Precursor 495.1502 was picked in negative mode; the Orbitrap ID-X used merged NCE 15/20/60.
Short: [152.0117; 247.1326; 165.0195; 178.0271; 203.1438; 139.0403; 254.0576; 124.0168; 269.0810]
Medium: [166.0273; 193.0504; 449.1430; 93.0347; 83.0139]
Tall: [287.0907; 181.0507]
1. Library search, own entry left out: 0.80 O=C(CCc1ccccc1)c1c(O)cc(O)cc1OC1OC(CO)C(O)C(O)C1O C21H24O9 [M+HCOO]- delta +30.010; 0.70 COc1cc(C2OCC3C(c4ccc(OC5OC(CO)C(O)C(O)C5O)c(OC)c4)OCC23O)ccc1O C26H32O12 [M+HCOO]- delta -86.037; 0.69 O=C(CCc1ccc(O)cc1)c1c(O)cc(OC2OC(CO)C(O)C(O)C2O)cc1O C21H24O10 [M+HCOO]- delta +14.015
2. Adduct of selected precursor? [M+HCOO]-
3. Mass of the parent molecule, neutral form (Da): 450.1526
4. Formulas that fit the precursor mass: C19H24ClFN8S (+0.6 ppm), C22H26O10 (-1.3 ppm), C16H31ClO12 (+3.5 ppm); 136 CHNOPSFCl formulas within 5 ppm
5. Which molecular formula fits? C22H26O10
6. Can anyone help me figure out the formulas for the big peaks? 449.1430 C22H25O10-, 193.0504 C10H9O4-, 181.0507 C9H9O4-, 166.0273 C8H6O4-, 152.0117 C7H4O4-, 93.0347 C6H5O-, 83.0139 C4H3O2-
7. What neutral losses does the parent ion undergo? CH2O2 (formic acid from the adduct) to 449.1430
8. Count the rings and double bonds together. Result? 10
9. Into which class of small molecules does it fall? Flavonoid glycosides
10. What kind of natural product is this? Shikimates and Phenylpropanoids > Flavonoids > Chalcones
11. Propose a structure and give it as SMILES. COc1ccc(CCC(=O)c2c(O)cc(O)cc2OC2OC(CO)C(O)C(O)C2O)cc1
12. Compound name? 4-Methoxyphlorizin
13. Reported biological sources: Iryanthera sagotiana
